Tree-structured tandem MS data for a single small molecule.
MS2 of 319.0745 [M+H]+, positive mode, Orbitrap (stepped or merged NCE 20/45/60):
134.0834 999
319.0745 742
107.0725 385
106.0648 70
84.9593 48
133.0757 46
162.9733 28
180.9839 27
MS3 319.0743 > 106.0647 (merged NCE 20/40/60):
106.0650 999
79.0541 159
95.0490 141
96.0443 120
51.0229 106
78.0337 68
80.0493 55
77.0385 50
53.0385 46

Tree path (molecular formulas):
C15H15N2O4S+ -(C8H7NO4S)-> C7H8N+
Which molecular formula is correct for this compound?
C15H14N2O4S
Top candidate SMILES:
O=S(=O)(Nc1cnc2c(c1)CCC2)c1cccc2c1OCO2
